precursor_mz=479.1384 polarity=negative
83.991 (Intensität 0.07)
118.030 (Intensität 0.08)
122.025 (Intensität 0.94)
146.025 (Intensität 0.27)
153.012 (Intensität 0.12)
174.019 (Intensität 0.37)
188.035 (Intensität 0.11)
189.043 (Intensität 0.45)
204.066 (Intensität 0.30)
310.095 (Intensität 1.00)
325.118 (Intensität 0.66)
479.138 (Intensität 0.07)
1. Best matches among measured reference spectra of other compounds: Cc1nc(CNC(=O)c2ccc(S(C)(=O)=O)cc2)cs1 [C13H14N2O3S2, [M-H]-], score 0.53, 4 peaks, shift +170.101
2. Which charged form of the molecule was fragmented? [M-H]-
3. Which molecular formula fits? C24H24N4O5S
4. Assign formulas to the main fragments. 325.118 C18H17N2O4-; 310.095 C17H14N2O4-; 188.035 C10H6NO3-; 153.012 C6H5N2OS-; 146.025 C8H4NO2-; 118.030 C7H4NO-; 83.991 C3H2NS-
5. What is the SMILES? c1csc(C(C)NC(=O)Nc2ccc(Oc3ccnc4cc(OC)c(OC)cc34)cc2OC)n1
6. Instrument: Orbitrap ID-X, MSn scans merged into one pseudo-MS2
7. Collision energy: NCE 20/30/40/60 merged
